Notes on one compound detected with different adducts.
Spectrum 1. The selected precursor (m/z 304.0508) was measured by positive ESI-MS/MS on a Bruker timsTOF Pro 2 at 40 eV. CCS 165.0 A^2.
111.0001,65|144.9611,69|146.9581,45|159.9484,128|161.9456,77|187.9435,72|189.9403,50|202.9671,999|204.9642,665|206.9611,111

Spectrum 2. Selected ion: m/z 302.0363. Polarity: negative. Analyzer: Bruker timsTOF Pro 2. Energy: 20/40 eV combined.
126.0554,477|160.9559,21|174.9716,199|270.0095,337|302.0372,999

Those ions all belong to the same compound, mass 303.0435 from 304.0508 as [M+H]+, 303.0436 from 302.0363 as [M-H]-.
- Elemental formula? C13H15Cl2NO3
- Identify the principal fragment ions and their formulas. from the [M-H]- precursor, 270.0095 C12H10Cl2NO2-, 174.9716 C7H5Cl2O-, 126.0554 C6H8NO2-
- Write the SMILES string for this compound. COc1cc(Cl)c(Cl)cc1C(=O)NC1CCCC1O
